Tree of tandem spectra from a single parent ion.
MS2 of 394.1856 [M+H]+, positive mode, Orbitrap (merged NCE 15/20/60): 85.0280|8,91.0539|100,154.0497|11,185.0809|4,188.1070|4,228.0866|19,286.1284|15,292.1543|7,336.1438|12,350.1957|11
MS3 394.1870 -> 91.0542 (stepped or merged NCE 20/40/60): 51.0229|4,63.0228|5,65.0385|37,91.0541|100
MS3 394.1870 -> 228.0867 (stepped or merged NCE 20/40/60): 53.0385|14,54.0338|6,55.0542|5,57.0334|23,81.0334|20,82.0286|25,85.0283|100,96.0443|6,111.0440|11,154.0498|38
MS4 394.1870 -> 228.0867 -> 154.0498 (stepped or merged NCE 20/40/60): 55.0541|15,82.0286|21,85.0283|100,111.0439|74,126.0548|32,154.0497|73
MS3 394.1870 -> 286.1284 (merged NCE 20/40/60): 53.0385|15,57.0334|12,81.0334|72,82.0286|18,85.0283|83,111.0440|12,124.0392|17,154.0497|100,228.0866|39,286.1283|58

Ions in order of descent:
C20H28NO7+ -(C13H21NO7)-> C7H7+
C20H28NO7+ -(C10H14O2)-> C10H14NO5+ -(C3H6O2)-> C7H8NO3+
C20H28NO7+ -(C7H8O)-> C13H20NO6+
Formula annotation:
C20H27NO7
Output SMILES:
CCOC(=O)COC1CC(NC(=O)OCc2ccccc2)C2OC(C)(C)OC12
